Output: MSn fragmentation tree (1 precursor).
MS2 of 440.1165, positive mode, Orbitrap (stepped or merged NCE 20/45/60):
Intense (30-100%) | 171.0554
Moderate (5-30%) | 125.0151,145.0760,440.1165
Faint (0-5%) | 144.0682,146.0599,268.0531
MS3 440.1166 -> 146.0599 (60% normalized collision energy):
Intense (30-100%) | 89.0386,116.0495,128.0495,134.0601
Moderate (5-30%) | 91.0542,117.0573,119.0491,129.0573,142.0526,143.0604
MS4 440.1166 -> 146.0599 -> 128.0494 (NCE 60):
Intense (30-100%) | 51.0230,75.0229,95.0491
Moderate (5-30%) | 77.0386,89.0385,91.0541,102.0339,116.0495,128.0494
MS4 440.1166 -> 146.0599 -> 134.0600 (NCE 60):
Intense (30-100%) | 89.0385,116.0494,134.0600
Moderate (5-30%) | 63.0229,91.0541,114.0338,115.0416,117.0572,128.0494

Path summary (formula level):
C26H19ClN3O2+ -(C17H11ClN2O)-> C9H8NO+ -(H2O)-> C9H6N+
C26H19ClN3O2+ -(C17H11ClN2O)-> C9H8NO+ -(C)-> C8H8NO+
Which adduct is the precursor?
[M+H]+
Predicted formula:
C26H18ClN3O2
Putative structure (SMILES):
O=C(Nc1ccc2ncccc2c1)C(=O)c1cn(Cc2ccc(Cl)cc2)c2ccccc12
What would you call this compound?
Entasobulin
